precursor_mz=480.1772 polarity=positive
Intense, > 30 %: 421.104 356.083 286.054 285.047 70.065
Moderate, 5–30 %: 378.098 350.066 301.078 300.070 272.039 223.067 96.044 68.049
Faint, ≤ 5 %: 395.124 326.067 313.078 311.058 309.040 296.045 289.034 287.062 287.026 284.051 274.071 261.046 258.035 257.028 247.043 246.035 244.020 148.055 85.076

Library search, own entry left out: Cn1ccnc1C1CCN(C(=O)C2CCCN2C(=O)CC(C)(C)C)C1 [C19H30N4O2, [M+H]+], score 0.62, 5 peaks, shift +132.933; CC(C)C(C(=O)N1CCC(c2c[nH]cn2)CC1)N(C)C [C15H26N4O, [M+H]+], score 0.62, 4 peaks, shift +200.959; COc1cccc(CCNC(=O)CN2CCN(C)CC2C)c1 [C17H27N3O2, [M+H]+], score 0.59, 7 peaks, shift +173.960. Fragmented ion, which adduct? [M+H]+. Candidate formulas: C23H25ClF3N5O (-0.1 ppm), C23H33ClF3NS2 (+0.9 ppm), C18H33F3NO6PS (-4.0 ppm); 136 CHNOPSFCl formulas within 5 ppm. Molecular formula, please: C23H25ClF3N5O. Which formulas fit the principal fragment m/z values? 421.104 C20H17ClF3N4O+; 286.054 C15H10ClFN3+; 70.065 C4H8N+. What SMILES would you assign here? CC(C)NC(=O)N1CCC(N=C2Nc3cc(F)ccc3N(CC(F)F)c3ccc(Cl)cc32)C1. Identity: NVS-PAK1-1. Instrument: Orbitrap ID-X. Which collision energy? NCE 60.
